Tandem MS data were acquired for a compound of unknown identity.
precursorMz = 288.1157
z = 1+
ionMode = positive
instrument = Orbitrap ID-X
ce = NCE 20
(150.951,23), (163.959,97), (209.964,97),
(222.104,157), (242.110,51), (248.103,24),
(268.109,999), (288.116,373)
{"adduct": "[M+H]+", "neutral_losses": "FH (hydrogen fluoride) to 268.109, CH2O2 (formic acid (or H2O + CO)) to 242.110", "formula": "C12H15F2N3O3", "groups": "carboxylic acid; amide; pyrazole", "smiles": "O=C(O)Cn1cc(NC(=O)C2CCC(F)(F)CC2)cn1"}
